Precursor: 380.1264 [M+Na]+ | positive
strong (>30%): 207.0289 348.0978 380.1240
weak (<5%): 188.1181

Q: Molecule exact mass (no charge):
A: 357.1376
Q: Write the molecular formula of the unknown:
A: C20H20FNO4
Q: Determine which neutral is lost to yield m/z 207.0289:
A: C9H14FO2
Q: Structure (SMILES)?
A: COc1cccc2c1OCC1(C(=O)O)CN(Cc3cccc(F)c3)CC21
Q: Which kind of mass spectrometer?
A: Orbitrap ID-X
Q: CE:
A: NCE 20
